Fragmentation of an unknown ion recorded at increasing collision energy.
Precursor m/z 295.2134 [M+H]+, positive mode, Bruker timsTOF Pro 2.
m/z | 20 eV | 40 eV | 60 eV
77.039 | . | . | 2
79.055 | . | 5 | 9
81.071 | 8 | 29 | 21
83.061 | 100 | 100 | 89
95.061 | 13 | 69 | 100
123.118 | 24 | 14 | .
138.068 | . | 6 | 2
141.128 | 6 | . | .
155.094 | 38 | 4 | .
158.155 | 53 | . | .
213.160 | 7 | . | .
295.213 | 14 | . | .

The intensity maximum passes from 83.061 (C4H7N2+) at low energy to 95.061 (C5H7N2+) at high energy.
Fragments: 158.155 C9H20NO+, 155.094 C6H11N4O+, 123.118 C9H15+, 95.061 C5H7N2+, 83.061 C4H7N2+, 81.071 C6H9+
Formula: C15H26N4O2
Smiles: Cn1cc(CNC(=O)NC(C)(CO)C2CCCCC2)cn1
Name: 1-(2-cyclohexyl-1-hydroxypropan-2-yl)-3-[(1-methyl-1H-pyrazol-4-yl)methyl]urea
